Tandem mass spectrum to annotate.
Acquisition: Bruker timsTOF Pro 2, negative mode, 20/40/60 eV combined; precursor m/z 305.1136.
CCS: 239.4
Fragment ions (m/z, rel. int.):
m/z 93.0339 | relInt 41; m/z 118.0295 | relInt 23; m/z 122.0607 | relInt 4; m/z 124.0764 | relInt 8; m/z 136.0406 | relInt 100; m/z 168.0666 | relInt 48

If [M-H]- is correct, the neutral compound is 305.1136 + 1.0073 = 306.1209 Da.
Formula: C15H18N2O5, -2.3 ppm, RDBE 8 (one of 41 candidates at 10 ppm).
Fragment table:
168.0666 C8H10NO3-, loss of C7H7NO2
136.0406 C7H6NO2-, loss of C8H11NO3
124.0764 C7H10NO-, loss of C8H7NO4
118.0295 C7H4NO-, loss of C8H13NO4
93.0339 C6H5O-, loss of C9H12N2O4
Candidate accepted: NC(=O)c1ccc(OCCC(=O)N2CCCC2C(=O)O)cc1, C15H18N2O5.
